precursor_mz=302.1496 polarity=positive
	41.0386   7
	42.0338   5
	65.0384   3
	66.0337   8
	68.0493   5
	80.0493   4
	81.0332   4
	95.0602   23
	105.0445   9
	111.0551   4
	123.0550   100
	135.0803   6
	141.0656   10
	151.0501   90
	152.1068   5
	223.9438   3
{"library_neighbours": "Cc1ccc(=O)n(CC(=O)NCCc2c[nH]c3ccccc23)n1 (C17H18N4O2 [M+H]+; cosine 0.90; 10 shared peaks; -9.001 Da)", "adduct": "[M+H]+", "neutral_mass": "301.1426", "candidate_formulas": "C13H23ClF3NO (+1.0 ppm), C16H19N3O3 (-1.1 ppm), C11H19F4N3O2 (+3.3 ppm), C9H19N9OS (-3.3 ppm), C9H16FN9O2 (+4.1 ppm); 16 CHNOPSFCl formulas within 5 ppm", "formula": "C16H19N3O3", "groups": "amide; methoxy; benzene ring", "smiles": "COc1ccc(CCNC(=O)Cn2nc(C)ccc2=O)cc1", "instrument": "Orbitrap ID-X, MSn scans merged into one pseudo-MS2", "collision_energy": "merged NCE 15/20/40/60"}
